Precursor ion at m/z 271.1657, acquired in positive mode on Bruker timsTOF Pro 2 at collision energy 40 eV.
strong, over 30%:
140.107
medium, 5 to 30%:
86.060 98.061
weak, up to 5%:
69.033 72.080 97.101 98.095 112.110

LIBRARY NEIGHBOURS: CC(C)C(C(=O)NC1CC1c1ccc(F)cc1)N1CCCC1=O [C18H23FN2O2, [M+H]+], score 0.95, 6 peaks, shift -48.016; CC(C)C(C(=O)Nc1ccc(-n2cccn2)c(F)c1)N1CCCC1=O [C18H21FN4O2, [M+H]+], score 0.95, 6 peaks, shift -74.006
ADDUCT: [M+H]+
CANDIDATE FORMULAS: C13H22N2O4 (+1.7 ppm), C11H24F2N2OS (+2.5 ppm), C7H23N6O3P (+5.5 ppm), C11H19FN6O (-7.5 ppm); 13 CHNOPSFCl formulas within 10 ppm
FORMULA: C13H22N2O4
PRECURSOR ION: C13H23N2O4+
FRAGMENTS: 140.107 C8H14NO+, 98.061 C5H8NO+, 86.060 C4H8NO+
GROUPS: carboxylic acid, amide, lactam
SMILES: CC(C)C(C(=O)N(C)CCC(=O)O)N1CCCC1=O
